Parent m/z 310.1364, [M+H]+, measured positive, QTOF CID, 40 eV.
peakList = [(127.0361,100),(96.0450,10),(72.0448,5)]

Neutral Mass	309.1289
Formula	C15H17F2N3O2
Fragments	127.0361 C7H5F2+
Groups	urea; benzene ring; aryl fluoride
Smiles	Fc1ccc(F)c(C(CC)NC(=O)NCc2cc(C)no2)c1
